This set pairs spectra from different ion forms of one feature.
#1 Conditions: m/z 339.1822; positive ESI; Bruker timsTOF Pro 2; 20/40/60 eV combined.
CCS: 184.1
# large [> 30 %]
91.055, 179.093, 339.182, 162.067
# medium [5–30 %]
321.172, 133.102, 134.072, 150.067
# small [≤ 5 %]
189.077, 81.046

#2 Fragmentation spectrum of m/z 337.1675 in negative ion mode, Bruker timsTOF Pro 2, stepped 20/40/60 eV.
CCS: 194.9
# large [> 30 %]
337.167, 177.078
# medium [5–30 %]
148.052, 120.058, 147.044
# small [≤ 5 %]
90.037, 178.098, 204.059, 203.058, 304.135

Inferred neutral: 338.1749 from 339.1822 as [M+H]+; 338.1748 from 337.1675 as [M-H]-
State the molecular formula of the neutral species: C19H22N4O2. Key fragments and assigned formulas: from the [M+H]+ precursor, 321.172 C19H21N4O+, 179.093 C8H11N4O+, 162.067 C8H8N3O+, 133.102 C10H13+, 91.055 C7H7+. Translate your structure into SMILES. CCCC(C(=O)NCCc1nnc(-c2ccco2)[nH]1)c1ccccc1.
